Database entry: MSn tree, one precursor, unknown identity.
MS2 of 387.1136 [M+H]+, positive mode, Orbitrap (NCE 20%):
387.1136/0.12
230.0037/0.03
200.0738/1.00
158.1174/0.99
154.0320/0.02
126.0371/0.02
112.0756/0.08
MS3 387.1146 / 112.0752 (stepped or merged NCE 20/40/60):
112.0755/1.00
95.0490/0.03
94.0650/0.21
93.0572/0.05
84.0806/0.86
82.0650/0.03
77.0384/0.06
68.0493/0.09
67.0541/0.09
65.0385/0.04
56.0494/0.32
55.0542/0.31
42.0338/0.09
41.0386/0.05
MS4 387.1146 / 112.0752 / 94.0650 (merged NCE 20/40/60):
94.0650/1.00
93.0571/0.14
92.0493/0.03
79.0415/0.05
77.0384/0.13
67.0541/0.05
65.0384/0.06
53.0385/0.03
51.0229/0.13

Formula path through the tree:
C17H24ClN2O4S+, minus C11H14ClNO3S gives C6H10NO+, minus H2O gives C6H8N+
FORMULA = C17H23ClN2O4S
SMILES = c1(OC)cc(Cl)c(OC)cc1NC(=S)N1CCC(C(=O)OCC)CC1
